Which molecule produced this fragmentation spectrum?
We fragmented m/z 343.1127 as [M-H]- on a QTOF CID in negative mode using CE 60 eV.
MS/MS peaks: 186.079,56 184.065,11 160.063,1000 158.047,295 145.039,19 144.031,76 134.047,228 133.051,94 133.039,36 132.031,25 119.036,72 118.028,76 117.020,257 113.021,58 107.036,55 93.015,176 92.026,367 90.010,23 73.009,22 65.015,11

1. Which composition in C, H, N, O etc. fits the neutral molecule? C16H14F2N6O
2. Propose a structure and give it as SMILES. O=C(c1ccc(F)cc1F)N1CCN(c2ncnc3nc[nH]c23)CC1
